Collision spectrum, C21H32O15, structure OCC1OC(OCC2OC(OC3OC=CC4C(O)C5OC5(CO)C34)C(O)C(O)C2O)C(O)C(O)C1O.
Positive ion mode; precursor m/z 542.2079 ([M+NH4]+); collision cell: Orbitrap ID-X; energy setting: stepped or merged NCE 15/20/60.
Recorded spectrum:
dominant: m/z 165.0545, 119.0487
intermediate: m/z 147.0437, 91.0538, 183.0652, 137.0594, 81.0694, 327.1085
